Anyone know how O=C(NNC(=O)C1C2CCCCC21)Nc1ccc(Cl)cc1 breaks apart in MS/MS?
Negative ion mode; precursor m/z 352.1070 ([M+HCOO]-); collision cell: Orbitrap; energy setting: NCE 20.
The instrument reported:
 mass/charge       Height        label
    153.1025          999
    179.0816          337
    306.1004          826 C15H17ClN3O2-
